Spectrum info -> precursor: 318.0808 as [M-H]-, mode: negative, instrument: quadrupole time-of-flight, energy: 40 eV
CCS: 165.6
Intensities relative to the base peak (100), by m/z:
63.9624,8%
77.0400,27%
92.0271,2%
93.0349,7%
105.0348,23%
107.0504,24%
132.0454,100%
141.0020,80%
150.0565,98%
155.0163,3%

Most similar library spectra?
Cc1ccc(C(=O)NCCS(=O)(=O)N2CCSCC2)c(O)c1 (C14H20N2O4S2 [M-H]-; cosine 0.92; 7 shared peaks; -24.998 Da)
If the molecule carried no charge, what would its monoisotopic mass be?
319.0878
Assigned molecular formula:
C16H17NO4S
Functional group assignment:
amide, sulfone, phenol, benzene ring
Suggested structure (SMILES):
Cc1ccc(C(=O)NCCS(=O)(=O)c2ccccc2)c(O)c1
